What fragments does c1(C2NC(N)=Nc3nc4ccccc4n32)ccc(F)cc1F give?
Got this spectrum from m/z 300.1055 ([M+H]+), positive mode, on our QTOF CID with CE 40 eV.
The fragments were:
weak, 0-5% | 132.0562, 256.0692, 92.0497, 241.0580, 118.0533
medium, 5-30% | 142.0470, 283.0796, 263.0729, 134.0721, 144.0562, 242.0654
strong, 30-100% | 159.0673
CCS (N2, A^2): 161.4
